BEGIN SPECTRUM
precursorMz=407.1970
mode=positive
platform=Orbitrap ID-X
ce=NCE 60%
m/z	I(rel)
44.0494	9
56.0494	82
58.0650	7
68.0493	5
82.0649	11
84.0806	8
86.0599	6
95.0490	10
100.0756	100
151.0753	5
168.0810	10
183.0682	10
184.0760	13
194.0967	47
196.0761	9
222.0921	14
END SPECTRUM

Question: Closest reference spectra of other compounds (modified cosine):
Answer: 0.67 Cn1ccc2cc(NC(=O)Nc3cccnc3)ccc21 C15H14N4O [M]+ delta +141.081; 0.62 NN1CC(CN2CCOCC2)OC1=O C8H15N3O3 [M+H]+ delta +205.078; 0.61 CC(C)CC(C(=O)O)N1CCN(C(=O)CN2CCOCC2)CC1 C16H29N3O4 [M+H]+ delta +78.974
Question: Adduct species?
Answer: [M+H]+
Question: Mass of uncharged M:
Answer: 406.1893
Question: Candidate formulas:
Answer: C17H32ClN4O3P (-0.8 ppm), C24H26N2O4 (+1.1 ppm), C16H30N4O6S (+2.8 ppm), C14H32FN2O8P (+4.2 ppm); 57 CHNOPSFCl formulas within 5 ppm
Question: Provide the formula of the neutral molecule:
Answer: C24H26N2O4
Question: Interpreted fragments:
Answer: 194.0967 C14H12N+, 100.0756 C5H10NO+, 56.0494 C3H6N+
Question: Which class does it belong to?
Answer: Organoheterocyclic compounds > Indoles and derivatives > Carbazoles
Question: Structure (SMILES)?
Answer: c1ccc2[nH]c3cccc(OCC(O)CNCCOc4ccccc4OC)c3c2c1
Question: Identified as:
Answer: carvedilol
